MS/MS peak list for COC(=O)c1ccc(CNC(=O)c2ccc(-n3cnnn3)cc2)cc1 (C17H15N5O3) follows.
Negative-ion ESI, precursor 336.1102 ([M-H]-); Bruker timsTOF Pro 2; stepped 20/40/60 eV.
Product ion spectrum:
336.111	28	C17H14N5O3-
308.105	35
281.094	7
190.051	11	C10H8NO3-
135.045	5	C8H7O2-
117.046	100
116.038	34
115.030	8
CCS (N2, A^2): 188.6
